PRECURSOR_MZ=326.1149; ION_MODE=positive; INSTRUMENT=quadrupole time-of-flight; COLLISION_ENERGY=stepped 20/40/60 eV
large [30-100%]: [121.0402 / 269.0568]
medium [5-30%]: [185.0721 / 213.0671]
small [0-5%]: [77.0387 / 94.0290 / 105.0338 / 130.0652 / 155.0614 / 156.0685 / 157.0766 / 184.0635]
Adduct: [M+H]+
Neutral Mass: 325.1063
Diagnostic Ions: 105.0338 = benzoyl; 77.0387 = phenyl
Formula: C17H15N3O4
Rdbe: 12
Smiles: O=C(NC1CC1)c1cccc(OCc2nc(-c3ccoc3)no2)c1
